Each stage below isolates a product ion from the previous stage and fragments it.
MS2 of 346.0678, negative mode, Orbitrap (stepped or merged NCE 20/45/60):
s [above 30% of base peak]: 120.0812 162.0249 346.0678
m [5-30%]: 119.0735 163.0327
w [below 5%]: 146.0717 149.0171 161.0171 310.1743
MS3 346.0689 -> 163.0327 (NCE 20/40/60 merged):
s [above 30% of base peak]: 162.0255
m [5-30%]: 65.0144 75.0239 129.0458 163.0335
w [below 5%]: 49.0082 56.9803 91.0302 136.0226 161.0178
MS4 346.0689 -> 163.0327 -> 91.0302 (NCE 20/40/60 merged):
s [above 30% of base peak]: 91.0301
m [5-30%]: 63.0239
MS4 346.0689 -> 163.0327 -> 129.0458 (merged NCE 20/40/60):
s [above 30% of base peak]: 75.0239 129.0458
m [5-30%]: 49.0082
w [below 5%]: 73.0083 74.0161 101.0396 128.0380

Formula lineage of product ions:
C16H16N3O2S2- -(C8H9NO2S)-> C8H7N2S- -(H2S)-> C8H5N2-
{"adduct": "[M-H]-", "formula": "C16H17N3O2S2", "smiles": "CCc1ccc(NS(=O)(=O)c2cc(-c3ccn[nH]3)sc2C)cc1"}
